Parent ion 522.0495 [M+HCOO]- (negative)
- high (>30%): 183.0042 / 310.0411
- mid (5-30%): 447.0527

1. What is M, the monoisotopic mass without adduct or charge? 477.0510
2. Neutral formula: C19H16ClN5O6S
3. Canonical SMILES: O=[N+]([O-])c1ccc(S(=O)(=O)N2CCN(c3ccnc4cc(Cl)ccc34)CC2)c([N+](=O)[O-])c1
4. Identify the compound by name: VR23
5. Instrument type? Orbitrap ID-X
6. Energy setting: 20% (normalized)
